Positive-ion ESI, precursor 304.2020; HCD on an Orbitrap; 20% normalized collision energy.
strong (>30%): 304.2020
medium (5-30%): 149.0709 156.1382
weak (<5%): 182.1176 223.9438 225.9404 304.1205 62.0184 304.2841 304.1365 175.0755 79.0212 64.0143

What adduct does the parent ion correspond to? [M+H]+
Which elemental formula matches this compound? C17H25N3O2
What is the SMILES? Cc1cncc(CNC(=O)N2CCCC3(CCOCC3)C2)c1
